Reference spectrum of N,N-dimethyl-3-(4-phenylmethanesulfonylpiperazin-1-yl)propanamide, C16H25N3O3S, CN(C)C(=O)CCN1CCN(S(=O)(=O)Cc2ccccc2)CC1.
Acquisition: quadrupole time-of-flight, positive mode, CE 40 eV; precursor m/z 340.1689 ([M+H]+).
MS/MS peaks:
253.101; 14 [C12H17N2O2S+]
189.139; 18
146.097; 7
99.092; 2 [C5H11N2+]
98.085; 2 [C5H10N2+]
97.077; 2 [C5H9N2+]
91.055; 100 [C7H7+]
